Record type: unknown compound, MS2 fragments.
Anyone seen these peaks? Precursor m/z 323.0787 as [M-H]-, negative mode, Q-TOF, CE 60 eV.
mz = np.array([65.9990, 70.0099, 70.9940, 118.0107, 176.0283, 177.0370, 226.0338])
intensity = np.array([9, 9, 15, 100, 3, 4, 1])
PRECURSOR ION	C14H13F2N4OS-
FRAGMENTS	118.0107 C4H2F2NO-; 70.0099 C3HFN-; 65.9990 C3NO-
FORMULA	C14H14F2N4OS
RDBE	9
GROUPS	thiophene; pyrimidine
NAME	N-{[5-(difluoromethyl)-1,2-oxazol-3-yl]methyl}-6-ethyl-2-methylthieno[2,3-d]pyrimidin-4-amine
SMILES	CCc1cc2c(NCc3cc(C(F)F)on3)nc(C)nc2s1
